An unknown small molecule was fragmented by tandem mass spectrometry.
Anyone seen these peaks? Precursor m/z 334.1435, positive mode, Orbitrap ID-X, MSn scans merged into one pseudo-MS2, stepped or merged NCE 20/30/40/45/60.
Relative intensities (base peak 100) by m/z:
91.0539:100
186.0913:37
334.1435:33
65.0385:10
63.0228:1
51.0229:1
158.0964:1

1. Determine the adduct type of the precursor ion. [M+H]+
2. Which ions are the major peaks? 186.0913 C12H12NO+; 91.0539 C7H7+; 65.0385 C5H5+
3. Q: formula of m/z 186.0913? C12H12NO+
4. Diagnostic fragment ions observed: 91.0539 = benzyl/tropylium
5. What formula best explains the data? C21H19NO3
6. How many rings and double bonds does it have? 13
7. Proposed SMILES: O=C1C=CC2C(c3cccc4c3OCO4)CC1N2Cc1ccccc1
